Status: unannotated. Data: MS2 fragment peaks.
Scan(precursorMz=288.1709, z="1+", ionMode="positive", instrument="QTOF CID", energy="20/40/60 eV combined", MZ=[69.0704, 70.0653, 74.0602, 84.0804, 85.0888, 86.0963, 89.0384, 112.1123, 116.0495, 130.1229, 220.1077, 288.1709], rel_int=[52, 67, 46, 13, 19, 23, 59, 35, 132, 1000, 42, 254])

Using [M+H]+, the arithmetic 288.1709 - 1.0073 gives 287.1636 Da for M.
Neutral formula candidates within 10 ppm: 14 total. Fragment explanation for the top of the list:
C16H21N3O2 +0.9 ppm, 99%
C13H22FN3O3 -3.1 ppm, 83%
C14H26NO3P -4.9 ppm, 83%
C11H21F4N3O +5.4 ppm, 86%
C9H18FN9O +6.2 ppm, 87%
Fragment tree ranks C16H21N3O2 first (+0.9 ppm, RDBE 8).
MS2 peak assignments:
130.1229 C7H16NO+, loss of C9H6N2O
116.0495 C8H6N+, loss of C8H16N2O2
89.0384 C7H5+, loss of C9H17N3O2
70.0653 C4H8N+, loss of C12H14N2O2
69.0704 C5H9+, loss of C11H13N3O2
Structural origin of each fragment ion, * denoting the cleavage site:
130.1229 *N1CCOC(C)(CC)C1
116.0495 *Cc1ccc(C#N)cc1
89.0384 *Cc1ccc(*)cc1
69.0704 *CC(*)(C)CC
The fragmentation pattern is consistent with c1cc(C#N)ccc1CNC(=O)N1CCOC(C)(CC)C1, formula C16H21N3O2.
